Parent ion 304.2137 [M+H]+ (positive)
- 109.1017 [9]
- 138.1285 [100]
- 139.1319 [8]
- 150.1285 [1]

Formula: C16H25N5O
Fragments: 138.1285 C9H16N+, 109.1017 C8H13+
Smiles: c12cnnn1CCCN(C(=O)C1NCCC3CCCCC31)C2
Instrument: Bruker timsTOF Pro 2
Collision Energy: 40 eV
Ccs: 171.3
